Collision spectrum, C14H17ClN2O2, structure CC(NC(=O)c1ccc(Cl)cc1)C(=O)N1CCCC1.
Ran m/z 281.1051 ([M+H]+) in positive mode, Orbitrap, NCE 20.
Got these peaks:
Big peaks (>30%):
72.0807 [C4H10N+]
Mid-size peaks (5-30%):
182.0368 [C9H9ClNO+] 138.9946 [C7H4ClO+] 210.0319 [C10H9ClNO2+]
